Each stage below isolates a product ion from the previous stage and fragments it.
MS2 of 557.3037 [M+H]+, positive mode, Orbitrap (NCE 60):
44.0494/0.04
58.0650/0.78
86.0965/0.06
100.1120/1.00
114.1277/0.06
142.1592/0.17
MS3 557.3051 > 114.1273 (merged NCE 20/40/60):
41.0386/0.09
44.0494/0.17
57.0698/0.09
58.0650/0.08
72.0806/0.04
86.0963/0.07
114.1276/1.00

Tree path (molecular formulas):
C31H45N2O5S+ -(C24H29NO5S)-> C7H16N+
Q: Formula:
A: C31H44N2O5S
Q: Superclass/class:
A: Carbonyl compounds
Q: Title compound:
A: Dronedarone
Q: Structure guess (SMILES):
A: CCCCc1oc2ccc(NS(C)(=O)=O)cc2c1C(=O)c1ccc(OCCCN(CCCC)CCCC)cc1
